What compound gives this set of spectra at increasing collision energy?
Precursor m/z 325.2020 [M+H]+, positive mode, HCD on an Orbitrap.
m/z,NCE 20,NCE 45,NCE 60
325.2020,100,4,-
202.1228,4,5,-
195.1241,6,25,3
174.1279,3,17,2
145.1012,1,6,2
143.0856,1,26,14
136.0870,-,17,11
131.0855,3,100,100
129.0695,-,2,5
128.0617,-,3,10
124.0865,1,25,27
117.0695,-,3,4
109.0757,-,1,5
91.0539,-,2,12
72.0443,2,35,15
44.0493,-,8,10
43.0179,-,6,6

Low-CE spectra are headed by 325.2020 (C19H25N4O+); high-CE spectra are headed by 131.0855 (C10H11+).
Formula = C19H24N4O
Smiles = CN(C(=O)Cn1nnc2c1CCCC2)C1CCCc2ccccc21
